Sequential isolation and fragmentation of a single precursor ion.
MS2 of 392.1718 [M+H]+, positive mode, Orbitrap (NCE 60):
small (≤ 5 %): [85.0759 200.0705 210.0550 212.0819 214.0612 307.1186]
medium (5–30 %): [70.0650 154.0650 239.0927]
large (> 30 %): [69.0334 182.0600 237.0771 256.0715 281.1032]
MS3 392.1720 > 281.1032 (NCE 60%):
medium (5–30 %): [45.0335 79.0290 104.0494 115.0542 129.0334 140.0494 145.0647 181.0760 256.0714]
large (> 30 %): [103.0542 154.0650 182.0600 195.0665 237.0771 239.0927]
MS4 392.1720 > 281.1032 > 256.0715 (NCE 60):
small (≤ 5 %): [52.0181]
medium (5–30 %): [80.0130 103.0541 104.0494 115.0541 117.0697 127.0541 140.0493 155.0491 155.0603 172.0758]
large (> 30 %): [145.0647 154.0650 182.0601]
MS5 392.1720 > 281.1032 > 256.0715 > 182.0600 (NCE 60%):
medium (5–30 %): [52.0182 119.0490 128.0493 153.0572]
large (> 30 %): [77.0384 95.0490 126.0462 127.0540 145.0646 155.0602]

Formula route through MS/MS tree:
C21H22N5O3+ -(C6H9NO)-> C15H13N4O2+
{"formula": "C21H21N5O3", "name": "2-(4-cyclopropanecarbonylpiperazine-1-carbonyl)-5-phenyl-4H,7H-pyrazolo[1,5-a]pyrimidin-7-one", "smiles": "n12[nH]c(C(=O)N3CCN(C(=O)C4CC4)CC3)cc1nc(-c1ccccc1)cc2=O"}
